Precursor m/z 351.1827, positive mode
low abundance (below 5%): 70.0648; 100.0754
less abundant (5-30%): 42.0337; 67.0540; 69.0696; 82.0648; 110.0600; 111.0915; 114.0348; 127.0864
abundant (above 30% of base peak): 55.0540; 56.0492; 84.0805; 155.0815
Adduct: [M+H]+
Neutral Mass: 350.1754
Formula: C17H23FN4O3
Fragments: 155.0815 C7H11N2O2+, 114.0348 C5H5FNO+, 111.0915 C6H11N2+, 84.0805 C5H10N+, 69.0696 C5H9+, 67.0540 C5H7+, 56.0492 C3H6N+, 55.0540 C4H7+
Diagnostic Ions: 84.0805 = tetrahydropyridinium (piperidine type)
Groups: lactam, urea, pyridine, piperidine, aryl fluoride
Smiles: O=C1NCCCCC1NC(=O)N1CCC(Oc2ncccc2F)CC1
Instrument: Orbitrap ID-X
Collision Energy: NCE 60%
